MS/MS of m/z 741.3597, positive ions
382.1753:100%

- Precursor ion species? [2M+Na]+
- Top-ranked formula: C19H25N3O4
- MS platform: Bruker timsTOF Pro 2
- Which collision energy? 40 eV
- CCS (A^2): 268.9
